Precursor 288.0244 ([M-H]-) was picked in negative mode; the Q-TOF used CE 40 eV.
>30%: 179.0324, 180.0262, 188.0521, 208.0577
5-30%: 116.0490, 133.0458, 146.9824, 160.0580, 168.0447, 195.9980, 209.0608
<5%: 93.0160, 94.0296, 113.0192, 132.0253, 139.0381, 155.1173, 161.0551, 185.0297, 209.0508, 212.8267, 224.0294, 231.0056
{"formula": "C12H10ClF2NO3", "smiles": "O=C(O)C1CCCN1C(=O)c1cc(F)c(F)cc1Cl"}
